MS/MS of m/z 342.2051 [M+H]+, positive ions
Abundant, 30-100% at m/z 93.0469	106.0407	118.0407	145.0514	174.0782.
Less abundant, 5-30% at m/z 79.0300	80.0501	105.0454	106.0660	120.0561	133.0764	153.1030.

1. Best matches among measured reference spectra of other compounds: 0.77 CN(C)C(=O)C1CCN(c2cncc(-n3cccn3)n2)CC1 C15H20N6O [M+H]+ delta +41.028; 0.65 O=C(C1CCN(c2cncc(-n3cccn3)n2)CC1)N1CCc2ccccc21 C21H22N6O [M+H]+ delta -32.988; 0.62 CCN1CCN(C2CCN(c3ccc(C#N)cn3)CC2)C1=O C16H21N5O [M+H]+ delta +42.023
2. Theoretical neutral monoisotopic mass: 341.1964
3. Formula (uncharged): C17H23N7O
4. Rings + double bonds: 10
5. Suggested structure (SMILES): CCN1CCN(C2CCN(c3cncc(-n4cccn4)n3)CC2)C1=O
6. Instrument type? Bruker timsTOF Pro 2
7. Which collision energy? 60 eV
